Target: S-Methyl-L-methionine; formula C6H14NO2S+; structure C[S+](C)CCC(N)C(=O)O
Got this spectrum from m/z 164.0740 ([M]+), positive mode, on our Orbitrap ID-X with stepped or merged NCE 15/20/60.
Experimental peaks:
Minor [≤ 5 %] | 44.049 [C2H6N+], 84.044 [C4H6NO+], 164.074 [C6H14NO2S+]
Intermediate [5–30 %] | 74.023 [C2H4NO2+], 74.060 [C3H8NO+]
Dominant [> 30 %] | 56.049 [C3H6N+], 102.055 [C4H8NO2+]
